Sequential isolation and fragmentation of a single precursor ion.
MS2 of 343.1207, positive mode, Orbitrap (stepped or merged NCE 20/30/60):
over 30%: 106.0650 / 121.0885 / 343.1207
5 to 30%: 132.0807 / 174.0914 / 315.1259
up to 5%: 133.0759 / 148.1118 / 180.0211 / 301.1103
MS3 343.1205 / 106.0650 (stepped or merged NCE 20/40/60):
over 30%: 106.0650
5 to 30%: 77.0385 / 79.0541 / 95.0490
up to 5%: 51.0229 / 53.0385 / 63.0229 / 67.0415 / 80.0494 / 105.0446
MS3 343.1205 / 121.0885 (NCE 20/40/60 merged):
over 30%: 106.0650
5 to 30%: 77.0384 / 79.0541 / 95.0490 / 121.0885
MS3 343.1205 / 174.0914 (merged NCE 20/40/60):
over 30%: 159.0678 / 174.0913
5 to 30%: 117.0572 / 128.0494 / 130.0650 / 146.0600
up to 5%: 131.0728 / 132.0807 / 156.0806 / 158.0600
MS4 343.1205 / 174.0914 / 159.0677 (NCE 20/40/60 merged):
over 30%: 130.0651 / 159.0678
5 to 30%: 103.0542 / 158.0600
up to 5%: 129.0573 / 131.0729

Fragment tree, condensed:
C19H20ClN2O2+, minus C12H12ClNO2 gives C7H8N+
C19H20ClN2O2+, minus C11H9ClNO2 gives C8H11N+
C19H20ClN2O2+, minus C8H8ClNO gives C11H12NO+, minus CH3 gives C10H9NO+
Question: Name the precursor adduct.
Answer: [M+H]+
Question: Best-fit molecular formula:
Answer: C19H19ClN2O2
Question: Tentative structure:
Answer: CCc1ccc(NC2CC(=O)N(c3ccc(Cl)cc3C)C2=O)cc1
